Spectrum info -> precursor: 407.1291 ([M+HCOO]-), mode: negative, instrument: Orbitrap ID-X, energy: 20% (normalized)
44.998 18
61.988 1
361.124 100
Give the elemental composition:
C18H20ClFN4O
What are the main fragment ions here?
361.124 C18H19ClFN4O-
